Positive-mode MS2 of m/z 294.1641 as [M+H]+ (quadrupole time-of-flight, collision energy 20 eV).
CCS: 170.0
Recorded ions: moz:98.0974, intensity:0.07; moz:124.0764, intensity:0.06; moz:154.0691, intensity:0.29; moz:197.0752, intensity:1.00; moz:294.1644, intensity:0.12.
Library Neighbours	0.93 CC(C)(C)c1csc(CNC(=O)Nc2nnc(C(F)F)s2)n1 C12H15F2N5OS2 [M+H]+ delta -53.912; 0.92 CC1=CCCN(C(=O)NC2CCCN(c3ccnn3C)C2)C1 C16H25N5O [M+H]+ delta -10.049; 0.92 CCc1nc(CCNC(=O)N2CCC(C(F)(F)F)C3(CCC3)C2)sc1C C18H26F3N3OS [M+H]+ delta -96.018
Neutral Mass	293.1562
Formula	C15H23N3OS
Fragments	197.0752 C9H13N2OS+; 154.0691 C8H12NS+; 124.0764 C7H10NO+; 98.0974 C6H12N+
Smiles	C=CCN(CC=C)C(=O)NCc1csc(C(C)(C)C)n1
